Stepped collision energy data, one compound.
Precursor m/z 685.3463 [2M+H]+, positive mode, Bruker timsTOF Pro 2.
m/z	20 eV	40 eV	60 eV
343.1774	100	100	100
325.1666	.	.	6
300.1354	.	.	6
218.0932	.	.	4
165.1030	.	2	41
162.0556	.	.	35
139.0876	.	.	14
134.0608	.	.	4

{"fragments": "343.1774 C18H23N4O3+; 165.1030 C9H13N2O+; 162.0556 C9H8NO2+; 139.0876 C7H11N2O+", "formula": "C18H22N4O3", "smiles": "Cc1nnc(C2CCCN(C(=O)c3cc(C4CC4)[nH]c(=O)c3)C2C)o1"}
